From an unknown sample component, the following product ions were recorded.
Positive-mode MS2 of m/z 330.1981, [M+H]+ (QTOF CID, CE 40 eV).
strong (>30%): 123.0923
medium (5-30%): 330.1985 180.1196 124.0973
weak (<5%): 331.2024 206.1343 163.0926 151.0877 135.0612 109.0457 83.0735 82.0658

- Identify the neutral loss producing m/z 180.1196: C8H10N2O
- Candidate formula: C19H24FN3O
- Which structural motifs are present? amide, benzene ring, pyrrolidine, pyrazole, aryl fluoride
- Putative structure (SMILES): Cc1n[nH]c(C)c1C(C)C(=O)N1CCCC1Cc1ccc(F)cc1
